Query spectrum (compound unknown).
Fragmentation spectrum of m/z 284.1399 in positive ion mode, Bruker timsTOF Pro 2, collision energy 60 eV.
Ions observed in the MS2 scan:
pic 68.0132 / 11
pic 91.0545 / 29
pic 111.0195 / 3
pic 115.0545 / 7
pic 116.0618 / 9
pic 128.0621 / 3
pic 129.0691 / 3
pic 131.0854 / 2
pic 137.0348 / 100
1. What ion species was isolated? [M+H]+
2. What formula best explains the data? C16H17N3O2
3. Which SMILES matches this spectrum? CC1c2ccccc2CCN1C(=O)c1cc2n(n1)CCO2
